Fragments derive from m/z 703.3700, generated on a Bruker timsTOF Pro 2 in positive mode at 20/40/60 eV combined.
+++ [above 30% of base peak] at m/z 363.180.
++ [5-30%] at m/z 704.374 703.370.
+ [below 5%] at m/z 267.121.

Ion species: [2M+Na]+. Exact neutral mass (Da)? 340.1899. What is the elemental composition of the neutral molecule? C19H24N4O2. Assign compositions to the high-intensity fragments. 363.180 C19H24N4NaO2+. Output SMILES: Cc1nc(C(=O)NC2C=CC(CO)C2)nn1-c1ccccc1C(C)C.
